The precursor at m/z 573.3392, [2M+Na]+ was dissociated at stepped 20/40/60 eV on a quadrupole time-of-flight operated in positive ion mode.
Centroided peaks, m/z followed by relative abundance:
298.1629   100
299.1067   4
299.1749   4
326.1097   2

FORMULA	C14H21N5O
FRAGMENTS	298.1629 C14H21N5NaO+
